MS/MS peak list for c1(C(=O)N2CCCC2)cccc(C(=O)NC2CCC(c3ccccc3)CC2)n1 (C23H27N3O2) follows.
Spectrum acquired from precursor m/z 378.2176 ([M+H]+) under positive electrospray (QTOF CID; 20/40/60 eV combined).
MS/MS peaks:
m/z;norm. int.;Ion
78.0352;9;C5H4N+
81.0711;3;C6H9+
91.0554;31;C7H7+
104.0140;3;C6H2NO+
106.0299;10;C6H4NO+
117.0708;5;C9H9+
121.0405;9;C6H5N2O+
147.0926;5;C9H11N2+
149.0354;2;C7H5N2O2+
159.1174;2;C12H15+
175.0875;40;C10H11N2O+
202.0983;3;C11H12N3O+
203.0828;11;C11H11N2O2+
220.1092;100;C11H14N3O2+
378.2183;87;C23H28N3O2+
Ion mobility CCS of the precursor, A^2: 207.9
